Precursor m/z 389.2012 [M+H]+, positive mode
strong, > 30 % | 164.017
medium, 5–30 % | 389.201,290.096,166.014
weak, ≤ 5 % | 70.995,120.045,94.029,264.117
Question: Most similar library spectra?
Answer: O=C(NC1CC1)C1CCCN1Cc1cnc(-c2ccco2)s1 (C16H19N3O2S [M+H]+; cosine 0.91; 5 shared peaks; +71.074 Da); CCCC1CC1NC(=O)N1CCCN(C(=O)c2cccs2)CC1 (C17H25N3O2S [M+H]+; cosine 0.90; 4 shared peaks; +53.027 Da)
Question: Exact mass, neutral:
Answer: 388.1933
Question: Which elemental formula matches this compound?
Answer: C20H28N4O2S
Question: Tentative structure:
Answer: O=C(NC1CCCCC1)NC1CCN(Cc2cnc(-c3ccco3)s2)CC1
Question: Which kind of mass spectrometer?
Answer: Bruker timsTOF Pro 2
Question: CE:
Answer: 20/40/60 eV combined
Question: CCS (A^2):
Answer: 199.2
